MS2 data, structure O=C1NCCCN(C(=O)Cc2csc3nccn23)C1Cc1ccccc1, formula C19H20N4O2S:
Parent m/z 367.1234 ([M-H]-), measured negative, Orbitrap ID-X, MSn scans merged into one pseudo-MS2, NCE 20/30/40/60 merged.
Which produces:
ABUNDANT: 57.9756; 97.9944; 99.0022; 137.0175 [C6H5N2S-]; 367.1234 [C19H19N4O2S-]
LESS ABUNDANT: 41.9981 [CNO-]; 65.0032 [C4HO-]; 70.9835; 71.9913; 162.9971 [C7H3N2OS-]; 229.0975 [C13H13N2O2-]; 275.0605 [C12H11N4O2S-]
